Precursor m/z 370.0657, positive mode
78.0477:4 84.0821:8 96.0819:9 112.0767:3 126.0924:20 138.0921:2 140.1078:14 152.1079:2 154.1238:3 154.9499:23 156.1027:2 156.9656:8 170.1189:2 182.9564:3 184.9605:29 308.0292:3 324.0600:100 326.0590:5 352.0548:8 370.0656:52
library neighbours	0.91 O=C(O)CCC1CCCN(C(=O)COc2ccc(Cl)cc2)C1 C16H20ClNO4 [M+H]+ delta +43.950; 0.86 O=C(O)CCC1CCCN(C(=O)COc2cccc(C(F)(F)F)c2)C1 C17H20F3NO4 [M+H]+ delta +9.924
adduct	[M+H]+
formula	C16H20BrNO4
precursor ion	C16H21BrNO4+
groups	carboxylic acid, amide, benzene ring, piperidine, aryl bromide
smiles	O=C(COc1ccc(Br)cc1)N1CCCC(CCC(=O)O)C1
instrument	Bruker timsTOF Pro 2
collision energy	stepped 20/40/60 eV
ccs	180.4
